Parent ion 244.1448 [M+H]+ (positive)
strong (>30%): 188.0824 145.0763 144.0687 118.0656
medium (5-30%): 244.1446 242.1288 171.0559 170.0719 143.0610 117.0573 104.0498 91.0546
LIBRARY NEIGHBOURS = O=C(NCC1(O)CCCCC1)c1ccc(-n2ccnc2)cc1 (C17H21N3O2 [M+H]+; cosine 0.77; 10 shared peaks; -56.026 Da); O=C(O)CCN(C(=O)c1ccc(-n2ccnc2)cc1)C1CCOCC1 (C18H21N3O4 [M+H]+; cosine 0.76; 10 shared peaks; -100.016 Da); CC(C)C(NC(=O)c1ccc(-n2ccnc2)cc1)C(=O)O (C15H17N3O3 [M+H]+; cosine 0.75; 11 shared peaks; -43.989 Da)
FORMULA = C14H17N3O
PRECURSOR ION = C14H18N3O+
SMILES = CCC(C)NC(=O)c1ccc(-n2ccnc2)cc1
INSTRUMENT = Bruker timsTOF Pro 2
COLLISION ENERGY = 40 eV
CCS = 168.3
